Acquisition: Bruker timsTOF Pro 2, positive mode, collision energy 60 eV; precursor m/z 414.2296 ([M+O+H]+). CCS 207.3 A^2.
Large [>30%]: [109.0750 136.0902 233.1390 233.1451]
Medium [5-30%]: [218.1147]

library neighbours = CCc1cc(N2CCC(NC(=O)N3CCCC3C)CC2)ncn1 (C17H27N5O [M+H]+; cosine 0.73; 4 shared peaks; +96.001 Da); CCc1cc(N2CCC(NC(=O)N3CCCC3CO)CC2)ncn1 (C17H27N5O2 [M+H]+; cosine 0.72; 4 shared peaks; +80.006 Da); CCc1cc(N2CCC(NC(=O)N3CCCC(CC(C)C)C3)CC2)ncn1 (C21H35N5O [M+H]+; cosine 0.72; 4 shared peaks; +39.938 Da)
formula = C22H28FN5O
rdbe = 11
smiles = CCc1cc(N2CCC(NC(=O)N3CCCC3c3cccc(F)c3)CC2)ncn1
